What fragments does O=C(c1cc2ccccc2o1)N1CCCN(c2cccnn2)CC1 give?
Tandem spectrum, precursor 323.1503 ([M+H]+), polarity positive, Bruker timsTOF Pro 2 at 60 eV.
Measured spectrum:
>30%: 89.0390 [C7H5+] / 145.0293 [C9H5O2+] | 5-30%: 108.0563 [C5H6N3+] | <5%: 81.0452 [C4H5N2+] / 96.0563 [C4H6N3+] / 120.0561 [C6H6N3+] / 122.0720 [C6H8N3+] / 134.0719 [C7H8N3+] / 136.0876 [C7H10N3+]
CCS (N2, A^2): 171.6
